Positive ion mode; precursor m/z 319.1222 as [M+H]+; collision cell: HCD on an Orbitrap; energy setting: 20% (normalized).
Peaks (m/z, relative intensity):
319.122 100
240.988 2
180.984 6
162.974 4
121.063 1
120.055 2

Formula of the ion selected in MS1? C15H19N4O2S+. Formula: C15H18N4O2S. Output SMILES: O=S(=O)(c1cc(C)ccc1C)N1CC(Nc2ncccn2)C1.
